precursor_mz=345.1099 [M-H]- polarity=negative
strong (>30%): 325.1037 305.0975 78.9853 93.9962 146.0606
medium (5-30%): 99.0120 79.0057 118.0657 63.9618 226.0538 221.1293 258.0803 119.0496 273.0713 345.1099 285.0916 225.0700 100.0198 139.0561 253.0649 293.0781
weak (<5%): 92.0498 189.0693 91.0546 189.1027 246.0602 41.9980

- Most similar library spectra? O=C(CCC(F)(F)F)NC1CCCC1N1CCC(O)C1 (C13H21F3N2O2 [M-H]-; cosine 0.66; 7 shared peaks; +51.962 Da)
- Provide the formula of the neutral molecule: C12H21F3N2O4S
- Annotated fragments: 325.1037 C12H19F2N2O4S-; 305.0975 C12H18FN2O4S-; 258.0803 C11H16NO4S-; 226.0538 C10H12NO3S-; 93.9962 CH4NO2S-; 79.0057 C4HNO-; 78.9853 CH3O2S-; 63.9618 O2S-
- Functional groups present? amide, methoxy, sulfonamide, piperidine, trifluoromethyl
- Elucidated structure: COC1(CNC(=O)CCC(F)(F)F)CCN(S(C)(=O)=O)CC1
- Which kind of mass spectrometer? Orbitrap ID-X
- Which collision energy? merged NCE 20/30/60
